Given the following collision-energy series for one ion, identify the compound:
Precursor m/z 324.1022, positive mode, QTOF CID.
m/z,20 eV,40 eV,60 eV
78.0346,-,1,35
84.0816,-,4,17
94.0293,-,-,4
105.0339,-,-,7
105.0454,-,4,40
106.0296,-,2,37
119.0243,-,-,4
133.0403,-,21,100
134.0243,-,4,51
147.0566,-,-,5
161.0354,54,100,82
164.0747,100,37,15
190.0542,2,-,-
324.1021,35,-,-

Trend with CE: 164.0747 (C6H14NO2S+) dominant early, 133.0403 (C7H5N2O+) dominant late.
{"adduct": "[M+H]+", "fragments": "164.0747 C6H14NO2S+, 161.0354 C8H5N2O2+, 133.0403 C7H5N2O+, 105.0454 C6H5N2+, 84.0816 C5H10N+, 78.0346 C5H4N+", "formula": "C14H17N3O4S", "smiles": "CS(=O)(=O)CC1CCN(C(=O)c2c[nH]nc2-c2ccoc2)C1"}
